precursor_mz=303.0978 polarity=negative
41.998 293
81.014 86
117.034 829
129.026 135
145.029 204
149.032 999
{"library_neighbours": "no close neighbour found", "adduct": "[M-H]-", "neutral_mass": "304.1059", "candidate_formulas": "C11H20F3O4P (-0.2 ppm), C15H16N2O5 (-2.8 ppm), C7H18ClFN6O4 (-3.7 ppm), C14H22FO2PS (-3.7 ppm); 19 CHNOPSFCl formulas within 5 ppm", "formula": "C15H16N2O5", "fragments": "145.029 C9H5O2-, 117.034 C8H5O-, 41.998 CNO-", "instrument": "Orbitrap ID-X", "collision_energy": "60% (normalized)"}
